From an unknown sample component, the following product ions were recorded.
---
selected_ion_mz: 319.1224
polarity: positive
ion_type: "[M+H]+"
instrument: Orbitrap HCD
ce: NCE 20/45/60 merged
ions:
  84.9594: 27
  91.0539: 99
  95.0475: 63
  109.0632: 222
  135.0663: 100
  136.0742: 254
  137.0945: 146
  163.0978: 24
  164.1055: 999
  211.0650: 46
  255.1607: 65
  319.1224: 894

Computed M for [M+H]+: 319.1224 - 1.0073 = 318.1151
There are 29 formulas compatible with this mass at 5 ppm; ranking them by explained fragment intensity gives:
C15H18N4O2S +0.2 ppm, 99%
C12H19FN4O3S -3.4 ppm, 99%
C10H19ClN8S +2.9 ppm, 95%
C12H16F2N4O4 +3.7 ppm, 95%
Parsimony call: C15H18N4O2S (+0.2 ppm, RDBE 9) beats C12H19FN4O3S, which covers the fragments equally but needs more heteroatom kinds.
Fragments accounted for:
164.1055 C8H12N4+, loss of C7H7O2S
137.0945 C7H11N3+, loss of C8H8NO2S
136.0742 C6H8N4+, loss of C9H11O2S
135.0663 C6H7N4+, loss of C9H12O2S
109.0632 C5H7N3+, loss of C10H12NO2S
Here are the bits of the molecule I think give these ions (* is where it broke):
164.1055 *Nc1cnc(N2CCCC2)nc1
The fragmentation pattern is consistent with O=S(=O)(Cc1ccccc1)Nc1cnc(N2CCCC2)nc1, formula C15H18N4O2S.
